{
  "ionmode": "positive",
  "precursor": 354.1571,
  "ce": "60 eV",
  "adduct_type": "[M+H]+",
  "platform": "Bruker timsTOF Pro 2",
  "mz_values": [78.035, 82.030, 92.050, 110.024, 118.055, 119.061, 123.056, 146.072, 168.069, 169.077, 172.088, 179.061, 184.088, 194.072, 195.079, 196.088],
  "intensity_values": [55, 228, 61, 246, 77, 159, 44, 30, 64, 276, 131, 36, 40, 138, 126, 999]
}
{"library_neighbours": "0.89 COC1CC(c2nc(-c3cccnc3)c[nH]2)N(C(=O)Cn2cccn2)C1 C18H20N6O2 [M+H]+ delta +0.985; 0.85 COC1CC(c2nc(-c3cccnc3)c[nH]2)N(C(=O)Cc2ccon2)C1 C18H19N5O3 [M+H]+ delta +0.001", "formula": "C18H19N5O3", "groups": "amide, methoxy, pyridine, pyrrolidine, imidazole", "smiles": "COC1CC(c2nc(-c3cccnc3)c[nH]2)N(C(=O)c2ocnc2C)C1"}
